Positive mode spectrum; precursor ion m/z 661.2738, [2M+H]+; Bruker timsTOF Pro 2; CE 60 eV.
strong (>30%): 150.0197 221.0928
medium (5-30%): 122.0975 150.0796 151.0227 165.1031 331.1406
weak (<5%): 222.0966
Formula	C16H18N4O4
Fragments	331.1406 C16H19N4O4+, 221.0928 C11H13N2O3+, 150.0197 C7H4NO3+
Rdbe	10
Smiles	CC(C)C(NC(=O)c1cncc(C(=O)O)c1)c1nc(C2CC2)no1
Name	5-{[1-(3-cyclopropyl-1,2,4-oxadiazol-5-yl)-2-methylpropyl]carbamoyl}pyridine-3-carboxylic acid
